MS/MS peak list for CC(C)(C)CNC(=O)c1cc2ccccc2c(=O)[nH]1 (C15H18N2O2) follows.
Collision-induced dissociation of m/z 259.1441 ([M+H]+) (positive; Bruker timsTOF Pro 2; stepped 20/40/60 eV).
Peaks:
144.0449[100] [C9H6NO+],172.0400[58] [C10H6NO2+],89.0392[57],259.1449[51] [C15H19N2O2+],171.0556[15] [C10H7N2O+],117.0342[7],189.0662[4] [C10H9N2O2+],162.0556[3]
Ion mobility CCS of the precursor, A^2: 162.3
